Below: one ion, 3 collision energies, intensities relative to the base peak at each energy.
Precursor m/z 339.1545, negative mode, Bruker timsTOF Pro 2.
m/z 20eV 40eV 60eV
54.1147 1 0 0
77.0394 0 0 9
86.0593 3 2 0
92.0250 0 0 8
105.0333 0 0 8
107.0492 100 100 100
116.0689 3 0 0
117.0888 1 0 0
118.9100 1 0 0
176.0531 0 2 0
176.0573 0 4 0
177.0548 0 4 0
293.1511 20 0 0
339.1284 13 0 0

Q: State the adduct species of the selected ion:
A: [M+HCOO]-
Q: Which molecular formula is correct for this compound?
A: C15H22N2O4
Q: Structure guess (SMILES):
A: Cc1ccc(OCCNC(=O)N2CCOC(CO)C2)cc1
